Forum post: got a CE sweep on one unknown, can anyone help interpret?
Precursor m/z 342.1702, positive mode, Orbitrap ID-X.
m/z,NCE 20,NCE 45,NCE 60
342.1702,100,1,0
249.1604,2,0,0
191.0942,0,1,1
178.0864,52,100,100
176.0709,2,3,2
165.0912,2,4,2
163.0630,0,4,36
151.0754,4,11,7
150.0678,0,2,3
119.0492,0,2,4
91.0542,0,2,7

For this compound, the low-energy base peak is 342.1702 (C20H24NO4+) and the high-energy base peak is 178.0864 (C10H12NO2+).
Adduct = [M+H]+
Formula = C20H23NO4
Smiles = COc1c(OC)ccc2c1CN1CCc3cc(O)c(OC)cc3C1C2
Name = (+)-Corypalmine
Reported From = Annona leptopetala, Guatteria friesiana, Corydalis turtschaninovii and others
